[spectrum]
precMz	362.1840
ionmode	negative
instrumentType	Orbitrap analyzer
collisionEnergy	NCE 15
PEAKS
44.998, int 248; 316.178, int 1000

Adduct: [M+HCOO]-. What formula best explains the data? C16H23N5O2. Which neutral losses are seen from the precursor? CH2O2 (formic acid from the adduct) to 316.178. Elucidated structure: O=C(CC1CCCC(=O)N1)NCc1nnc(C2CC2)n1C1CC1.
